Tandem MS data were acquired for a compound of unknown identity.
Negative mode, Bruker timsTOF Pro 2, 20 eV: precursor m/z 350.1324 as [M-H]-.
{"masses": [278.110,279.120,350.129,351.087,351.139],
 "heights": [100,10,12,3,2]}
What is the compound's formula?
C17H19F2N3O3
Hydrogen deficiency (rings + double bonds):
9
Which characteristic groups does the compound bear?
carboxylic acid; amide; benzene ring; pyrazole; aryl fluoride
Resolved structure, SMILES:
Cc1nn(C)c(C)c1C(=O)N(CCC(=O)O)Cc1ccc(F)c(F)c1
